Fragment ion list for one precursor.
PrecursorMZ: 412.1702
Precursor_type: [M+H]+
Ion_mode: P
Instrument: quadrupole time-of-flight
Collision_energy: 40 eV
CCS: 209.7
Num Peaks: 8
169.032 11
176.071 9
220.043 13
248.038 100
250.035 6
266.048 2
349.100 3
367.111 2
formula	C22H25N3O3S
smiles	COc1ccc(-c2nc(C(=O)NCC(c3ccccc3)N(C)C)cs2)cc1OC
name	2-(3,4-dimethoxyphenyl)-N-[2-(dimethylamino)-2-phenylethyl]-1,3-thiazole-4-carboxamide
